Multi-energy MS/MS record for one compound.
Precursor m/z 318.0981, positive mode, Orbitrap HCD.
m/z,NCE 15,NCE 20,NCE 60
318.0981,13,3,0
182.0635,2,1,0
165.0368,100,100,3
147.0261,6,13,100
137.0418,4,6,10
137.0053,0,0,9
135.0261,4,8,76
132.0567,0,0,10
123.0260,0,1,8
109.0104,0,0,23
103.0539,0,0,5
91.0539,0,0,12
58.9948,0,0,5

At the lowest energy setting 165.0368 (C9H9OS+) is the base peak; at the highest, 147.0261 (C9H7S+) is.
Adduct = [M+H]+
Formula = C17H19NOS2
Smiles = N(CC1(c2ccsc2)CC1)C(=O)c1ccccc1SCC
